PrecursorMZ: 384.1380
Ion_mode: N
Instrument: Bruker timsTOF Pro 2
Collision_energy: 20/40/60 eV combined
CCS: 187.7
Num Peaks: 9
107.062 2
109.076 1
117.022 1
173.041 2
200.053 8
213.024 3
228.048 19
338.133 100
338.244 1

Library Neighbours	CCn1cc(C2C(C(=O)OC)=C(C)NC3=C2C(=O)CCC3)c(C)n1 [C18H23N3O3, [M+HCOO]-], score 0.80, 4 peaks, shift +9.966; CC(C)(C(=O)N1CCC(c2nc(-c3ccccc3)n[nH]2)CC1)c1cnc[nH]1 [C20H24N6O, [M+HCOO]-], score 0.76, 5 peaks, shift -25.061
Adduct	[M+HCOO]-
Candidate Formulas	C16H19F2N3O3 (+1.0 ppm), C11H23ClFN7S (-3.0 ppm), C11H22FN5O4S (+6.3 ppm), C9H22FN9S2 (-7.6 ppm), C14H27ClNO4P (+9.4 ppm); 50 CHNOPSFCl formulas within 10 ppm
Formula	C16H19F2N3O3
Smiles	C1CC(C#N)CCN1C(=O)NCc1ccc(OC(F)F)c(OC)c1
